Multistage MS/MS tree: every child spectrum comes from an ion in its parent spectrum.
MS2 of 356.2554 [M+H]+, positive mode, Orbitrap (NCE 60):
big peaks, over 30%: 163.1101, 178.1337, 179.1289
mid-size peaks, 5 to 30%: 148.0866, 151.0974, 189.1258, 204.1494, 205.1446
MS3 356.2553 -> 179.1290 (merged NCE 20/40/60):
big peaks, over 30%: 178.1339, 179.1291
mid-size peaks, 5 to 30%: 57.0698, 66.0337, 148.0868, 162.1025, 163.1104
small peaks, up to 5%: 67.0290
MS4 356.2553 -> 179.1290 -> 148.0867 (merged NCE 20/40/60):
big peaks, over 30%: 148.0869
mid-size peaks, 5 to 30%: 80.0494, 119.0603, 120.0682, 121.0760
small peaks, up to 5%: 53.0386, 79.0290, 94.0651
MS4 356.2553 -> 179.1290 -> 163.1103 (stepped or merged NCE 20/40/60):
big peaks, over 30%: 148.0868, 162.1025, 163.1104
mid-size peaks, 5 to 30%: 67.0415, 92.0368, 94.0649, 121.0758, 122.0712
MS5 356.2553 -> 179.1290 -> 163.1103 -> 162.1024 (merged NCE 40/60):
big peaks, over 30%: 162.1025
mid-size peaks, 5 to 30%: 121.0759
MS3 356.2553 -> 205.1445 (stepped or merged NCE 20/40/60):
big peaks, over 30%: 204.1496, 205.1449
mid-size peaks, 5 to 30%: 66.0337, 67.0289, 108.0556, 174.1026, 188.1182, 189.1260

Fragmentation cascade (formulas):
C19H30N7+ -(C10H15N3)-> C9H15N4+ -(CH5N)-> C8H10N3+
C19H30N7+ -(C10H15N3)-> C9H15N4+ -(H2N)-> C9H13N3+ -(H)-> C9H12N3+
C19H30N7+ -(C8H13N3)-> C11H17N4+
1. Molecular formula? C19H29N7
2. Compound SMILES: CCNc1cc(C)nc(N2CCN(c3ccc(C(C)(C)C)nn3)CC2)n1
